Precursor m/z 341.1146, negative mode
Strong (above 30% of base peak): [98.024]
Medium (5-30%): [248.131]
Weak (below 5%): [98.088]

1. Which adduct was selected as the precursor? [M-H]-
2. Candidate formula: C18H18N2O5
3. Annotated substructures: carboxylic acid; amide; lactam; benzene ring; furan
4. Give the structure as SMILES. Cc1cc(CNC(=O)C2CC(=O)N(c3ccccc3)C2)oc1C(=O)O
5. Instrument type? Bruker timsTOF Pro 2
6. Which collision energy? 40 eV
7. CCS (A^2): 191.5
